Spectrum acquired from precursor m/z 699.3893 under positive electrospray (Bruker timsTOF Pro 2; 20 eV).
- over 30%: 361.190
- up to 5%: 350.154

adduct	[2M+Na]+
formula	C21H26N2O2
